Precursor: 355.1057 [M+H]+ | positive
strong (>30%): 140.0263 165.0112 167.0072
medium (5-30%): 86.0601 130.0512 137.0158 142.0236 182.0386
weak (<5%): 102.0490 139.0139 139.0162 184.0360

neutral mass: 354.0982
candidate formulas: C16H19ClN2O5 (+0.5 ppm), C14H18N4O5S (-3.9 ppm), C12H20ClF5N2S (+8.0 ppm); 112 CHNOPSFCl formulas within 10 ppm
formula: C16H19ClN2O5
name: 4-[3-(4-chlorophenyl)-3-acetamidopropanoyl]morpholine-3-carboxylic acid
smiles: CC(=O)NC(CC(=O)N1CCOCC1C(=O)O)c1ccc(Cl)cc1
instrument: Bruker timsTOF Pro 2
collision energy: 40 eV
ccs: 183.6
